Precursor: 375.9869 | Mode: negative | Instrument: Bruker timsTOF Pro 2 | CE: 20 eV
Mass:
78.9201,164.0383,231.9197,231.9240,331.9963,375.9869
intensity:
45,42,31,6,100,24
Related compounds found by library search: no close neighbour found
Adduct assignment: [M-H]-
Determine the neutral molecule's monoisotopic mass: 376.9933
Suggest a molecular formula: C13H16BrNO5S
Write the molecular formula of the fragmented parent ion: C13H15BrNO5S-
Which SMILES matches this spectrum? Cc1c(C(=O)O)cc(Br)cc1S(=O)(=O)N1CCOC(C)C1
